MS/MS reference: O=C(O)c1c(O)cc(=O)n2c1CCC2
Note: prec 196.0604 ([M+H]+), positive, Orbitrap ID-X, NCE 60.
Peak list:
[196.0601,18][C9H10NO4+] [152.0702,17][C8H10NO2+] [134.0596,75][C8H8NO+] [110.0597,100][C6H8NO+] [86.0032,15] [82.0647,15] [68.9967,42] [54.0336,8]
